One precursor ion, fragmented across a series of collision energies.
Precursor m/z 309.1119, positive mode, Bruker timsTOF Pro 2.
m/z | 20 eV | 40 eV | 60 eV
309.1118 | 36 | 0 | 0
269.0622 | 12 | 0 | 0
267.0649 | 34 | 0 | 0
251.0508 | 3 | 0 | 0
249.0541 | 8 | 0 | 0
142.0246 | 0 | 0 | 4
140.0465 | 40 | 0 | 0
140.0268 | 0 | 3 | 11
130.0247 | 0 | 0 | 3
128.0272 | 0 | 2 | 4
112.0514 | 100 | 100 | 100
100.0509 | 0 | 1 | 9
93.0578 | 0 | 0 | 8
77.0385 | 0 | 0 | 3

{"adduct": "[M+H]+", "formula": "C14H17ClN4O2", "smiles": "CC(C)N(C(=O)Cn1ncn(C)c1=O)c1ccc(Cl)cc1"}
